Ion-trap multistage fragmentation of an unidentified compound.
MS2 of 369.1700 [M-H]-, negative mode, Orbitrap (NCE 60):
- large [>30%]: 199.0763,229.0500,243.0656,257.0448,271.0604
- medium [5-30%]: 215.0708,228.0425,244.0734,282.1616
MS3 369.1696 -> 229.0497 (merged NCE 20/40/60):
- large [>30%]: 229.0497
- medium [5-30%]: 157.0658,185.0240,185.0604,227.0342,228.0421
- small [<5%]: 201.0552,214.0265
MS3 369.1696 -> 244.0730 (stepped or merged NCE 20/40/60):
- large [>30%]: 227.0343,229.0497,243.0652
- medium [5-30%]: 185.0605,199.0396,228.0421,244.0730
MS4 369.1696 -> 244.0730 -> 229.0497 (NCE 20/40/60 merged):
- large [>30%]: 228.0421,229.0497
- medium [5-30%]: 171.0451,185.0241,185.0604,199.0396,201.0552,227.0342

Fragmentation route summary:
C22H25O5- -(C9H16O)-> C13H9O4-
C22H25O5- -(C8H13O)-> C14H12O4- -(CH3)-> C13H9O4-
Question: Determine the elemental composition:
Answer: C22H26O5
Question: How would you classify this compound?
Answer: Naphthofurans
Question: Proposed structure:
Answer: COC1=C(C)C(=O)c2c(cc(O)c3c2OC(C)C3(C)CCC=C(C)C)C1=O
Question: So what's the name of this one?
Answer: Furaquinocin C
